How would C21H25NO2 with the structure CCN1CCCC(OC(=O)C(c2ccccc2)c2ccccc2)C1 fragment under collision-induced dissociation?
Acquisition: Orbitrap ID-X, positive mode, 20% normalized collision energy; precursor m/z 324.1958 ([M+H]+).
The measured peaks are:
[112.1122:1.00]
[324.1967:0.62]
[167.0859:0.20]
[130.1228:0.07]
